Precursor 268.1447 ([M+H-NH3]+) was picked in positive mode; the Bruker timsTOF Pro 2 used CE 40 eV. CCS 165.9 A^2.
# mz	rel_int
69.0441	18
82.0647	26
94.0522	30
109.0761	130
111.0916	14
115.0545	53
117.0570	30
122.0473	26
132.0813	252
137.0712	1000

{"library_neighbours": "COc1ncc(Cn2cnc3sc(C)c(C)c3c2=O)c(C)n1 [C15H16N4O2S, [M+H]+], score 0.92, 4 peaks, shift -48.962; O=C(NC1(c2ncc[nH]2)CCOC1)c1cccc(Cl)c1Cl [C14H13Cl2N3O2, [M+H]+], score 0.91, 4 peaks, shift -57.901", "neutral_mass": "284.1637", "formula": "C16H20N4O", "fragments": "137.0712 C7H9N2O+, 132.0813 C9H10N+, 117.0570 C8H7N+, 115.0545 C9H7+, 109.0761 C6H9N2+", "rdbe": "9", "smiles": "c1(C(C)C)nc(C(=O)NC2Cc3ccccc3C2N)c[nH]1"}
